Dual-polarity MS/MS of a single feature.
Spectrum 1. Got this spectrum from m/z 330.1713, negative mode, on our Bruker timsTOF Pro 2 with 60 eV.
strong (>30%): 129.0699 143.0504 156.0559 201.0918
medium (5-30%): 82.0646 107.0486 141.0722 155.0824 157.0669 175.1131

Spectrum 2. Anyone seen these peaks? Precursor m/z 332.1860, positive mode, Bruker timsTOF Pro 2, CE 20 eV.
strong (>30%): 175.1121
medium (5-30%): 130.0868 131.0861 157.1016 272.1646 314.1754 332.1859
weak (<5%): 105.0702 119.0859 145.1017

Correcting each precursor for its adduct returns 331.1786 from 330.1713 as [M-H]-; 331.1787 from 332.1860 as [M+H]+.
formula: C19H25NO4
fragments: from the [M-H]- precursor, 201.0918 C13H13O2-; 157.0669 C11H9O-; 143.0504 C10H7O-; 141.0722 C11H9-; 129.0699 C10H9-
name: 2-{1-[4-(2-methylphenyl)oxane-4-carbonyl]pyrrolidin-2-yl}acetic acid
smiles: Cc1ccccc1C1(C(=O)N2CCCC2CC(=O)O)CCOCC1
